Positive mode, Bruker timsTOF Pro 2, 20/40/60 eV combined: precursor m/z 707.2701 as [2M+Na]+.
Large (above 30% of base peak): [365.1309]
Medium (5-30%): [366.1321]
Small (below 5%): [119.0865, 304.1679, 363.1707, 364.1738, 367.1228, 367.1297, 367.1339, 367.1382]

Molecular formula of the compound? C19H22N2O2S. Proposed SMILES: CCC(NC(=O)C(=O)Nc1ccc(CSC)cc1)c1ccccc1.
